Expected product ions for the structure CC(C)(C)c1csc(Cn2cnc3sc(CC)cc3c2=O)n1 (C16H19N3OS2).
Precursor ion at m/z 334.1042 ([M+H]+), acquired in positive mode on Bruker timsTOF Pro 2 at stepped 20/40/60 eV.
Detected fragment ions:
Peak m/z: 77.0389; 79.0546; 91.0545; 93.0704; 99.0269; 108.0813; 113.0425; 121.0889; 127.0582; 139.0457; 154.0690; 334.1048
Relative intensity: 0.044; 0.035; 0.024; 0.060; 0.203; 0.033; 0.236; 0.024; 0.042; 0.065; 1.000; 0.905
